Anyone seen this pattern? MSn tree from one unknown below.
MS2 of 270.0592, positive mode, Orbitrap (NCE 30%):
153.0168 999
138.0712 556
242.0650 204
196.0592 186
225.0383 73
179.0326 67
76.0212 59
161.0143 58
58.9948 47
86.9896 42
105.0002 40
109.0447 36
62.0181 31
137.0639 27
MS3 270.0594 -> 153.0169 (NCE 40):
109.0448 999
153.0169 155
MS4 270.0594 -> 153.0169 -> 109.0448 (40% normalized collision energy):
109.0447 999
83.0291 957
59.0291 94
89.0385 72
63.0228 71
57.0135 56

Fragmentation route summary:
C12H13FNO3S+ -(C4H7NO3)-> C8H6FS+ -(CS)-> C7H6F+
Adduct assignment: [M+H]+
Give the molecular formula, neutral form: C12H12FNO3S
Best-matching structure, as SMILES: c1ccc(F)c(CC2SCC(C(=O)O)NC2=O)c1
